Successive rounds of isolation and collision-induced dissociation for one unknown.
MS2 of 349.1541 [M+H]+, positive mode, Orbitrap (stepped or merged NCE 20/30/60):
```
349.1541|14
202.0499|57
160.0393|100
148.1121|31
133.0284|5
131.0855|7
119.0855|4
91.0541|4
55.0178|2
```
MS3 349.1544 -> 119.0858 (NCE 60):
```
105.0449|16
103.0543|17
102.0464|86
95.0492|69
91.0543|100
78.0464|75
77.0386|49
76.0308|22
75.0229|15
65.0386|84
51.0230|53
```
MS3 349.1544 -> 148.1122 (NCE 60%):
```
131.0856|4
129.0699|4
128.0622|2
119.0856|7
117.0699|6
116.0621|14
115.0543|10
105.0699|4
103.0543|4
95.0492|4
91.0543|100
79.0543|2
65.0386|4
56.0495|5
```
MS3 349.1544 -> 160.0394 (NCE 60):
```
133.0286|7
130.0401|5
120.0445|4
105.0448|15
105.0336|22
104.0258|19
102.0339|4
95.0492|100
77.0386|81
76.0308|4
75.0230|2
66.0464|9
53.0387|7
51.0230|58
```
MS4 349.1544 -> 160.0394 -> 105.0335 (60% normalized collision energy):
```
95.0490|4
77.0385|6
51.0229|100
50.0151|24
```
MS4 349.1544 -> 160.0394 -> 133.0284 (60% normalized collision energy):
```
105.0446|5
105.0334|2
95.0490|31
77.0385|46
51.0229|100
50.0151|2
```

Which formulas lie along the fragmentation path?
C21H21N2O3+ -(C12H10N2O3)-> C9H11+
C21H21N2O3+ -(C11H7NO3)-> C10H14N+
C21H21N2O3+ -(C12H15NO)-> C9H6NO2+ -(C2HNO)-> C7H5O+
C21H21N2O3+ -(C12H15NO)-> C9H6NO2+ -(CHN)-> C8H5O2+
formula	C21H20N2O3
smiles	CC1CN(C(=O)CCN2C(=O)c3ccccc3C2=O)Cc2ccccc21
